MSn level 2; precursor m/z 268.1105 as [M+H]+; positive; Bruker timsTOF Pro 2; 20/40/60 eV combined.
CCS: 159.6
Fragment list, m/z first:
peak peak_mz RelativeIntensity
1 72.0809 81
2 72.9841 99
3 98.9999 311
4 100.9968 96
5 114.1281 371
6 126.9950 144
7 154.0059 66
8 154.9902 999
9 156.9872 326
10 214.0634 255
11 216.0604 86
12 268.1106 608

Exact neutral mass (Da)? 267.1026. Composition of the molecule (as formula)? C14H18ClNO2. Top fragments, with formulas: 214.0634 C10H13ClNO2+; 154.9902 C7H4ClO2+; 126.9950 C6H4ClO+; 114.1281 C7H16N+; 98.9999 C5H4Cl+. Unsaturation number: 6. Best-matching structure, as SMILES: CCCN(CC1CC1)C(=O)c1ccc(Cl)cc1O. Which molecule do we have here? 4-chloro-N-(cyclopropylmethyl)-2-hydroxy-N-propylbenzamide.
